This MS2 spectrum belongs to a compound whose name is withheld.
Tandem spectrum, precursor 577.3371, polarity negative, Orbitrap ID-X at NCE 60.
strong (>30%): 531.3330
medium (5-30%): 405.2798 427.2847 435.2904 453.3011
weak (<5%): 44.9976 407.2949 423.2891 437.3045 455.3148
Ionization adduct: [M+HCOO]-. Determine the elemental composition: C31H48O7. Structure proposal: COC(=O)C1(C)CCC2(C(=O)O)CCC3(C)C(=CCC4C5(C)CC(O)C(O)C(C)(CO)C5CCC43C)C2C1. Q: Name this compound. Phytolaccagenin. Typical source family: Phytolaccaceae.
